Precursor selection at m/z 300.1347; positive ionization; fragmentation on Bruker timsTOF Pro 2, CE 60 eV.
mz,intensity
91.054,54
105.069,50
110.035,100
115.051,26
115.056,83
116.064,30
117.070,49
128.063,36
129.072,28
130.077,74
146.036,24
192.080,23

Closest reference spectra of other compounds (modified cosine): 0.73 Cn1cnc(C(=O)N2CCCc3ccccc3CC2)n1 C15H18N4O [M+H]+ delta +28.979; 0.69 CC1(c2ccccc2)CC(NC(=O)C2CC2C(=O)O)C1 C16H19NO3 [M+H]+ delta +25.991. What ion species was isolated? [M+H]+. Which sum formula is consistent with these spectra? C16H17N3O3. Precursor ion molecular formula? C16H18N3O3+. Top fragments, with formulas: 130.077 C10H10+; 128.063 C10H8+; 117.070 C9H9+; 116.064 C9H8+; 115.056 C9H7+; 110.035 C4H4N3O+; 105.069 C8H9+; 91.054 C7H7+. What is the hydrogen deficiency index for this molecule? 10. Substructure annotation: carboxylic acid; amide; benzene ring; pyrazole. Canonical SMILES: c1(C(=O)O)cc(NC(=O)C2CC(C)(c3ccccc3)C2)n[nH]1. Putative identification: 3-(3-methyl-3-phenylcyclobutaneamido)-1H-pyrazole-5-carboxylic acid.
